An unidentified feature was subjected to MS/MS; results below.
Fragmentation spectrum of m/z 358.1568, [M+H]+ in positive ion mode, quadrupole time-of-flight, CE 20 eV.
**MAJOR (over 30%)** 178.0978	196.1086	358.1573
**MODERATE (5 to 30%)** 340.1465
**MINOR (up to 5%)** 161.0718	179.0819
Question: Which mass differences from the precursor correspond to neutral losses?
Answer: H2O (water) to 340.1465
Question: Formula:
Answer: C19H20FN3O3
Question: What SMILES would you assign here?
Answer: O=C(O)c1cn[nH]c1C1CCCCN1C(=O)CC=Cc1cccc(F)c1
